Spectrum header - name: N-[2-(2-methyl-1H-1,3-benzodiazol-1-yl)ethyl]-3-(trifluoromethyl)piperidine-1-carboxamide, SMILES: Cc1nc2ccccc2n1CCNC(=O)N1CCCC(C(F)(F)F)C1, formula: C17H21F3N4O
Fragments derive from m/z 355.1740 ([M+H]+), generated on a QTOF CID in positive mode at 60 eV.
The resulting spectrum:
Product m/z | 223.106 | 202.098 | 180.064 | 152.069 | 146.084 | 138.054 | 137.058 | 133.077 | 131.061 | 117.052 | 109.026 | 97.045 | 95.030 | 95.010 | 92.050 | 77.039 | 77.020 | 73.045
relative abundance | 85 | 7 | 39 | 7 | 3 | 8 | 34 | 14 | 2 | 100 | 4 | 92 | 2 | 5 | 2 | 8 | 33 | 3
Ion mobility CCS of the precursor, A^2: 172.8
